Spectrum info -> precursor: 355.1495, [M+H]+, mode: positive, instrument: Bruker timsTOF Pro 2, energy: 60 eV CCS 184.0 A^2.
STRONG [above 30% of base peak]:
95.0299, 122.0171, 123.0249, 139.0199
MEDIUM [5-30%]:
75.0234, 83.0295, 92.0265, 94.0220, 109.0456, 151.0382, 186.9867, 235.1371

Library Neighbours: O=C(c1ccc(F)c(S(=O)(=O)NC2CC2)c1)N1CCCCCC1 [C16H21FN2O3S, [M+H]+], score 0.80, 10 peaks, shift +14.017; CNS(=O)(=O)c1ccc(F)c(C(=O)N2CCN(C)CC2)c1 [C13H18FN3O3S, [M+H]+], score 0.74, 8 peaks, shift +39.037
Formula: C17H23FN2O3S
Precursor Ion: C17H24FN2O3S+
Fragments: 186.9867 C7H4FO3S+, 123.0249 C7H4FO+, 122.0171 C7H3FO+, 109.0456 C7H6F+, 95.0299 C6H4F+
Groups: amide; sulfonamide; benzene ring; aryl fluoride; long alkyl chain
Smiles: c1(F)ccc(C(=O)N2CCCCCCC2)cc1S(=O)(=O)N1CCC1
